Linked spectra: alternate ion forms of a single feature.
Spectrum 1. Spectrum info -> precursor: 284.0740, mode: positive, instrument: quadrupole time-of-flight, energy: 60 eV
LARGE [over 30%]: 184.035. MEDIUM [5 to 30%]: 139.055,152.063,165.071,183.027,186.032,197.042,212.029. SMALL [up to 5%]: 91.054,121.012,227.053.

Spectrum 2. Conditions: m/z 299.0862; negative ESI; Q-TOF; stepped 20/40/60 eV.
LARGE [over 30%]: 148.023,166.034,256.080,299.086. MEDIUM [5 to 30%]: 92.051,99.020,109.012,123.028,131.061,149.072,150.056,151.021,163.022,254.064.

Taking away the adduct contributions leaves 300.0933 from 284.0740 as [M+H-NH3]+, 300.0935 from 299.0862 as [M-H]-.
{"formula": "C16H16N2O2S", "fragments": "from the [M+H-NH3]+ precursor, 227.053 C14H11OS+; 212.029 C13H8OS+; 197.042 C13H9S+; 184.035 C12H8S+; 183.027 C12H7S+", "smiles": "Cc1ccc(C(=O)NCC(N)=O)c(Sc2ccccc2)c1", "name": "2-{[4-methyl-2-(phenylsulfanyl)phenyl]formamido}acetamide"}
